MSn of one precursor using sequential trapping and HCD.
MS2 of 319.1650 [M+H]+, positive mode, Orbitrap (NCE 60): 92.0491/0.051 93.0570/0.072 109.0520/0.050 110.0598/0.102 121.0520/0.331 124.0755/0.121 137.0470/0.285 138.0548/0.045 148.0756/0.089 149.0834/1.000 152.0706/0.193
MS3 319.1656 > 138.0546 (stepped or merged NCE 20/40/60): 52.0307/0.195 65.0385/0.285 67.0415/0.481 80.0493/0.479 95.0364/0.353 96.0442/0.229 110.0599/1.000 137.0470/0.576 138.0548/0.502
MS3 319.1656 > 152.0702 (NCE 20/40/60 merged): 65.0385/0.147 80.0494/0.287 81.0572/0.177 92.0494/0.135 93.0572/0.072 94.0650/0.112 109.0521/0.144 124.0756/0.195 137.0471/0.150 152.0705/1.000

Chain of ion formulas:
C17H23N2O4+ -(C10H15NO2)-> C7H8NO2+
C17H23N2O4+ -(C9H13NO2)-> C8H10NO2+
formula	C17H22N2O4
class	Aminophenyl ethers
smiles	COc1cc(N)ccc1OCCCOc1ccc(N)cc1OC
name	4-[3-(4-amino-2-methoxyphenoxy)propoxy]-3-methoxyaniline
